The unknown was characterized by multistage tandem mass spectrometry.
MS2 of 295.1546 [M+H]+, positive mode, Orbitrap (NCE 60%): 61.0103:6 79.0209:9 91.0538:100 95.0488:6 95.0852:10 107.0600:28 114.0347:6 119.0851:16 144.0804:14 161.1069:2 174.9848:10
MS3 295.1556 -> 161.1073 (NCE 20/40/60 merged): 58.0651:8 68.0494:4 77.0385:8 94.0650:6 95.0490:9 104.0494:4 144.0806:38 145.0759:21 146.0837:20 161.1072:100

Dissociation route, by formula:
C17H19N4O+ -(C7H6N2O)-> C10H13N2+
Q: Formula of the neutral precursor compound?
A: C17H18N4O
Q: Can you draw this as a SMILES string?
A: CC(c1cnccn1)c1nc(C(C)(C)c2ccccc2)no1
